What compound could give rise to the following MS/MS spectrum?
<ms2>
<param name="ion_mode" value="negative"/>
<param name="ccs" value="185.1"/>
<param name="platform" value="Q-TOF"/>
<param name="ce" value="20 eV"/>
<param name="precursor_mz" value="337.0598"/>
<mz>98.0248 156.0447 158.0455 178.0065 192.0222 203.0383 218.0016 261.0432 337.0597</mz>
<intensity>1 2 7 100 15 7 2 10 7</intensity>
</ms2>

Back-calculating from [M-H]-, 337.0598 + 1.0073 yields a neutral mass of 338.0671 Da.
formula_candidates=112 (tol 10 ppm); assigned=C15H15ClN2O5; error=+0.4 ppm; rdbe=9
Candidate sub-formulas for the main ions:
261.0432 C13H10ClN2O2-, loss of C2H4O3
203.0383 C11H8ClN2-, loss of C4H6O5
192.0222 C10H7ClNO-, loss of C5H7NO4
178.0065 C9H5ClNO-, loss of C6H9NO4
158.0455 C6H8NO4-, loss of C9H6ClNO
Which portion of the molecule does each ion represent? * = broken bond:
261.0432 *CC(*)NC(=O)COc1ccc(Cl)c2cccnc12
192.0222 *COc1ccc(Cl)c2cccnc12
178.0065 *Oc1ccc(Cl)c2cccnc12
158.0455 *CC(=O)NC(COC)C(=O)O
Taken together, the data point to COCC(NC(=O)COc1ccc(Cl)c2cccnc12)C(=O)O (C15H15ClN2O5).
